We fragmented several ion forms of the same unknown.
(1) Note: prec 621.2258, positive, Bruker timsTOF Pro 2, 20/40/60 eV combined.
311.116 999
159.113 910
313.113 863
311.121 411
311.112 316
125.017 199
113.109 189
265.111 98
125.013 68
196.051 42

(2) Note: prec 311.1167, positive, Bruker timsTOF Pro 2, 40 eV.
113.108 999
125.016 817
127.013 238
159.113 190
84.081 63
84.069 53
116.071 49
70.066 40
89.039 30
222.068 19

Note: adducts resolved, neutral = 310.1093 from 621.2258 as [2M+H]+; 310.1094 from 311.1167 as [M+H]+.
1. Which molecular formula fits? C15H19ClN2O3
2. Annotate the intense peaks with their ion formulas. from the [2M+H]+ precursor, 311.116 C15H20ClN2O3+; 265.111 C14H18ClN2O+; 159.113 C7H15N2O2+; 125.017 C7H6Cl+; 113.109 C6H13N2+
3. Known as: 2-{4-[2-(2-chlorophenyl)acetyl]piperazin-1-yl}propanoic acid
4. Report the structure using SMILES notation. CC(C(=O)O)N1CCN(C(=O)Cc2ccccc2Cl)CC1
